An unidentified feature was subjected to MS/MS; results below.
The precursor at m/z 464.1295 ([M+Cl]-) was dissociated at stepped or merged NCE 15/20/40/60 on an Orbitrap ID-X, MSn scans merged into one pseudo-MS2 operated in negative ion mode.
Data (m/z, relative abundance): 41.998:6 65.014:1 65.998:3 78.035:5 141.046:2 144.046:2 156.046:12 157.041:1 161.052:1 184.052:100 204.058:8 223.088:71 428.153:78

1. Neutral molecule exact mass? 429.1601
2. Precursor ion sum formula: C24H20ClFN5O2-
3. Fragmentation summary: 428.153 C24H19FN5O2-, 223.088 C14H11N2O-, 184.052 C10H6N3O-
4. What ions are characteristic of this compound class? 41.998 = cyanate
5. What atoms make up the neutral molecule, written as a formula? C24H20FN5O2
6. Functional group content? amide, benzene ring, pyridine, pyrazole, aryl fluoride
7. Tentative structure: c1cccc(-c2[nH]ncc2C(=O)NC(C)c2ccc(NC(=O)c3ccncc3)cc2)c1F
